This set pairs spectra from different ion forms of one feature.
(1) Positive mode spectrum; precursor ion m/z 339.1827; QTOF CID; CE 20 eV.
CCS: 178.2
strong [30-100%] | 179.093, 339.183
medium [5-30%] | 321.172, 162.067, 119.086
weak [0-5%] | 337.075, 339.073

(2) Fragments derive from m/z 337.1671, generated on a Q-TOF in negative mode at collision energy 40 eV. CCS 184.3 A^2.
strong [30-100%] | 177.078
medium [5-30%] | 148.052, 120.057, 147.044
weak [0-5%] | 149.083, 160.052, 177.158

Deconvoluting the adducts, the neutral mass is 338.1754 from 339.1827 as [M+H]+, 338.1744 from 337.1671 as [M-H]-.
Proposed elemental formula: C19H22N4O2
Base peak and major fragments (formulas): from the [M-H]- precursor, 177.078 C8H9N4O-, 160.052 C8H6N3O-, 149.083 C7H9N4-, 148.052 C7H6N3O-, 120.057 C6H6N3-
Compound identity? N-{2-[5-(furan-2-yl)-4H-1,2,4-triazol-3-yl]ethyl}-3-methyl-3-phenylbutanamide
Which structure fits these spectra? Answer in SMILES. CC(C)(CC(=O)NCCc1nnc(-c2ccco2)[nH]1)c1ccccc1
